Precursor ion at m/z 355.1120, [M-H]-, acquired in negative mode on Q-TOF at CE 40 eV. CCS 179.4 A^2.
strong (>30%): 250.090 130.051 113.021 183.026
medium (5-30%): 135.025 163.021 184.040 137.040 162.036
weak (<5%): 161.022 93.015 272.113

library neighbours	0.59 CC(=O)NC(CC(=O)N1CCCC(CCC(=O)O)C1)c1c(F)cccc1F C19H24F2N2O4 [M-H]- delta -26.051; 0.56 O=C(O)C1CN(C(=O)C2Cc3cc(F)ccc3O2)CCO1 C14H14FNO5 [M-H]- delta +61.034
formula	C16H18F2N2O5
precursor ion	C16H17F2N2O5-
rdbe	8
groups	carboxylic acid, amide, benzene ring, morpholine, aryl fluoride
smiles	CC(=O)NC(CC(=O)N1CCOCC1C(=O)O)c1c(F)cccc1F
